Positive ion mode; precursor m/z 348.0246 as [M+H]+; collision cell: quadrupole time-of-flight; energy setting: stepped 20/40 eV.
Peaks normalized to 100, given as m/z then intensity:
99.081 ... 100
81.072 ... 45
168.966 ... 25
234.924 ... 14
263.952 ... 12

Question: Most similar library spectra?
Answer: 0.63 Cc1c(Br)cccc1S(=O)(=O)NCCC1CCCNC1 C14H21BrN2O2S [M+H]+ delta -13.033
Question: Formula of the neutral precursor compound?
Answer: C13H18BrNO3S
Question: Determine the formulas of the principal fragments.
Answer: 168.966 C7H6Br+; 99.081 C6H11O+
Question: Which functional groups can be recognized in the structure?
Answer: sulfonamide; benzene ring; aryl bromide
Question: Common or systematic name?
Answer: 4-bromo-2-methyl-N-[1-(oxolan-3-yl)ethyl]benzene-1-sulfonamide
Question: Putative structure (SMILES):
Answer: C1CC(C(C)NS(=O)(=O)c2ccc(Br)cc2C)CO1
